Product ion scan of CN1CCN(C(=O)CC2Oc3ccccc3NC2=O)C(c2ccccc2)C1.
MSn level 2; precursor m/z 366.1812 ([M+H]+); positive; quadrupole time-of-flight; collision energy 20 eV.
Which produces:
| mass/charge | Abund |
| :--- | :--- |
| 124.040 | 0.031 |
| 134.097 | 0.090 |
| 148.040 | 0.025 |
| 177.139 | 0.453 |
| 190.050 | 0.137 |
| 233.093 | 1.000 |
| 247.108 | 0.033 |
| 366.182 | 0.979 |
Collision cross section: 189.7
